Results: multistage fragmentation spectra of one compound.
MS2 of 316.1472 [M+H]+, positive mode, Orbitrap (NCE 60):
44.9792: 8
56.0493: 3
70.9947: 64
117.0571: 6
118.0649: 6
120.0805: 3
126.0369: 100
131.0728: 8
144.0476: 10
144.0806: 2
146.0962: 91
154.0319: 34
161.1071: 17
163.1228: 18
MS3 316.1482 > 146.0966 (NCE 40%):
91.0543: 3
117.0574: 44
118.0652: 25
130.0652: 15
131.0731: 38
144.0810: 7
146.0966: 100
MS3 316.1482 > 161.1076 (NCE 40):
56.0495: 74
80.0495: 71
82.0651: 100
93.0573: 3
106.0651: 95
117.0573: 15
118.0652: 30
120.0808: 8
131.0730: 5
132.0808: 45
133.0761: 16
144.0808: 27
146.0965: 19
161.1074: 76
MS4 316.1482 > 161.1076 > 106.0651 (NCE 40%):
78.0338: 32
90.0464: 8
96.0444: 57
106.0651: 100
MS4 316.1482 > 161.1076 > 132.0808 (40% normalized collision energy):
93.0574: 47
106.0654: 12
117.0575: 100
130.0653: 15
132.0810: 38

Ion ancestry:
C17H22N3OS+ -(C7H10N2OS)-> C10H12N+
C17H22N3OS+ -(C7H9NOS)-> C10H13N2+ -(C3H5N)-> C7H8N+
C17H22N3OS+ -(C7H9NOS)-> C10H13N2+ -(CH3N)-> C9H10N+
{"formula": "C17H21N3OS", "smiles": "CCc1nc(CC(=O)N2CCC(c3ccccn3)CC2)cs1"}
